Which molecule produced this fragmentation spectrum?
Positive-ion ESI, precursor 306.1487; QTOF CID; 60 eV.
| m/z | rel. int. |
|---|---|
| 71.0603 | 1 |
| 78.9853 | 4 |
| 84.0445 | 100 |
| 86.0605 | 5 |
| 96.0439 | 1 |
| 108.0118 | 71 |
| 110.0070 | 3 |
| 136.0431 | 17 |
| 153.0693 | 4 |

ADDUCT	[M+H]+
FORMULA	C12H23N3O4S
SMILES	CC(C)N(CCCNC(=O)C1CCC(=O)N1)S(C)(=O)=O
